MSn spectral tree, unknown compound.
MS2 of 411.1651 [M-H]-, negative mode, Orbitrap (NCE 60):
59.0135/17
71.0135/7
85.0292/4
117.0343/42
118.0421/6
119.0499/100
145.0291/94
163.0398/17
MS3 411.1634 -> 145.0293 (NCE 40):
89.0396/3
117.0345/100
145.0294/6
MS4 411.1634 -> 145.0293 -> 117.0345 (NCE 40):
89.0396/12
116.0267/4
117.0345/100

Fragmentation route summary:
C20H27O9- -(C11H22O7)-> C9H5O2- -(CO)-> C8H5O-
Suggest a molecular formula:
C20H28O9
Metabolite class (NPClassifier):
Shikimates and Phenylpropanoids / Phenylpropanoids (C6-C3)
Deduced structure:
CC(CC(C)OC1OC(CO)C(O)C(O)C1O)OC(=O)C=Cc1ccc(O)cc1
Reported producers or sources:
Vaccinium myrtillus
